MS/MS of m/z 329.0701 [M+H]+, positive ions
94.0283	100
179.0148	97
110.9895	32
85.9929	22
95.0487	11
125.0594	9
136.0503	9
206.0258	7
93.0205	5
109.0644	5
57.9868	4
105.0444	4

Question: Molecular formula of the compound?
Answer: C15H12N4O3S
Question: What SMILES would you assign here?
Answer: COc1cccc(OCc2nn3c(-c4ccco4)nnc3s2)c1
Question: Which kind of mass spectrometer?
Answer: Orbitrap ID-X
Question: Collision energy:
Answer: NCE 60%
